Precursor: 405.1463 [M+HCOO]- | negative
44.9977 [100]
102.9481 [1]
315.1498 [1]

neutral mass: 360.1485
candidate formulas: C19H21FN2O4 (-1.2 ppm), C13H30FN2O2PS2 (+2.9 ppm), C10H24N4O10 (-3.2 ppm), C13H27Cl2FN4O2 (-3.9 ppm); 44 CHNOPSFCl formulas within 5 ppm
formula: C19H21FN2O4
fragments: 44.9977 CHO2-
class: Organoheterocyclic compounds > Quinolines and derivatives > Quinoline carboxylic acids
smiles: CC1CCc2c(N3CCC(O)CC3)c(F)cc3c(=O)c(C(=O)O)cn1c23
name: nadifloxacin
instrument: Orbitrap ID-X
collision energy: NCE 60
